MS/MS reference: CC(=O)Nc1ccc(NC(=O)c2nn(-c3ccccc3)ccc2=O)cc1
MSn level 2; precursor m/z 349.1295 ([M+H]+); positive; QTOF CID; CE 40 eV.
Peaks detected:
> 30 %: 171.056,186.067,331.119 | 5–30 %: 116.050,133.077,134.061,142.054,144.056,290.092 | ≤ 5 %: 93.035,119.061,143.061,145.041,199.052,289.108
Collision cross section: 257.6
